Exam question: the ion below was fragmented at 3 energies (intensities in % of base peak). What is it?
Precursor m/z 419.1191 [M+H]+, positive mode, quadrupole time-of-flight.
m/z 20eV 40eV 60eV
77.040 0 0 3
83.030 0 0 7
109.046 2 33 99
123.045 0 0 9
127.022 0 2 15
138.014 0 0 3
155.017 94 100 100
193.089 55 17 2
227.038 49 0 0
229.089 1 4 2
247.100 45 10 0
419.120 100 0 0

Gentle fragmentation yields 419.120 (C19H20FN4O4S+) as the main ion, while stronger fragmentation makes 155.017 (C7H7O2S+) the main ion.
Question: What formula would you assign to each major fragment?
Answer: 155.017 C7H7O2S+; 109.046 C7H6F+
Question: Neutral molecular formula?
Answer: C19H19FN4O4S
Question: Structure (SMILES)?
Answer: COc1ccc(S(=O)(=O)CCC(=O)Nc2ncn(Cc3cccc(F)c3)n2)cc1
